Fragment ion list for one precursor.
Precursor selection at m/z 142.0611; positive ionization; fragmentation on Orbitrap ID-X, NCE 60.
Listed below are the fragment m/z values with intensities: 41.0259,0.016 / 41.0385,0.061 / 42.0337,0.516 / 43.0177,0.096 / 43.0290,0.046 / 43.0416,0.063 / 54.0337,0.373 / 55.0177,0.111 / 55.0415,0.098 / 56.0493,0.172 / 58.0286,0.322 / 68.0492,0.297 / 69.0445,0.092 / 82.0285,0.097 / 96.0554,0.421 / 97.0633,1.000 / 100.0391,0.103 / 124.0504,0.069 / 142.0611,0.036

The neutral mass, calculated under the [M+H]+ assumption, is 142.0611 - 1.0073 = 141.0538 Da.
No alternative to C5H7N3O2 lies within 5 ppm; its error is 0.0 ppm and RDBE is 4.
So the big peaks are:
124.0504 C5H6N3O+, loss of water (H2O)
97.0633 C4H7N3+, loss of CHO2
96.0554 C4H6N3+, loss of formic acid (or H2O + CO) (CH2O2)
43.0177 C2H3O+, loss of C3H5N3O
With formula C5H7N3O2, the structure that explains the spectrum is Cn1nncc1CC(=O)O.
